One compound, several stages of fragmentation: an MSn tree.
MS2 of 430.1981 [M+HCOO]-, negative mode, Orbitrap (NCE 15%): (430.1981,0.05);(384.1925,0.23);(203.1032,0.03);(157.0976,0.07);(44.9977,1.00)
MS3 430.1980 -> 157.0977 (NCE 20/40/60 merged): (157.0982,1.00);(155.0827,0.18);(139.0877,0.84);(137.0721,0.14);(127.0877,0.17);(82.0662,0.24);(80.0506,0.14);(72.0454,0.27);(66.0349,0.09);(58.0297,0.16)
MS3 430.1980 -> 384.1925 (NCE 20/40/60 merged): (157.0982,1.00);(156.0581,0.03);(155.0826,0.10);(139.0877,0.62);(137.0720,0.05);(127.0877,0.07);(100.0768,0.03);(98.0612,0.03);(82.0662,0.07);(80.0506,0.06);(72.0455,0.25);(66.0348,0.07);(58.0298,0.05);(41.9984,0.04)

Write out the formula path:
C22H28N3O6- -(C15H15NO4)-> C7H13N2O2-
C22H28N3O6- -(CH2O2)-> C21H26N3O4-
1. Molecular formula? C21H27N3O4
2. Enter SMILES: CNC(=O)CC1CN(C(=O)NCCc2ccc(OC)c3ccccc23)CC1O
